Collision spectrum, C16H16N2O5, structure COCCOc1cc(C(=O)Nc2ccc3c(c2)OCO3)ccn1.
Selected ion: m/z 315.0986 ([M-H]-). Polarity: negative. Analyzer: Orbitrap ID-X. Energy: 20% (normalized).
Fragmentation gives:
  134.0248 | 2 C7H4NO2-
  286.0961 | 4 C15H14N2O4-
  287.1039 | 11 C15H15N2O4-
  315.0987 | 100 C16H15N2O5-
